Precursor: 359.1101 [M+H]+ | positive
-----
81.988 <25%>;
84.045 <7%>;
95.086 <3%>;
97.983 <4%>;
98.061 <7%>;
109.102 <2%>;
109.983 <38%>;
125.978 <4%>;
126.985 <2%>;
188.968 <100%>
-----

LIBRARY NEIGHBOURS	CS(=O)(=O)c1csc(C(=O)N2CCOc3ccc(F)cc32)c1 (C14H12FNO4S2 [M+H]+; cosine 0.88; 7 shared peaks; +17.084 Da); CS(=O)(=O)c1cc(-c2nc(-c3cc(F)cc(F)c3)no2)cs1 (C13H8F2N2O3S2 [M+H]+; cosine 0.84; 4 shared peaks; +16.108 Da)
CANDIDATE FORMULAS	C15H22N2O4S2 (+2.0 ppm), C14H18F4O6 (-3.1 ppm), C12H20F2N2O6S (+5.1 ppm), C17H20F2O4S (-6.2 ppm); 117 CHNOPSFCl formulas within 10 ppm
FORMULA	C15H22N2O4S2
FRAGMENTS	188.968 C6H5O3S2+; 109.983 C5H2OS+; 98.061 C5H8NO+; 95.086 C7H11+; 84.045 C4H6NO+; 81.988 C4H2S+
RDBE	6
SMILES	CC(C)(C)C1NC(=O)CCC1NC(=O)c1cc(S(C)(=O)=O)cs1
INSTRUMENT	Bruker timsTOF Pro 2
COLLISION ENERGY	60 eV
CCS	194.1
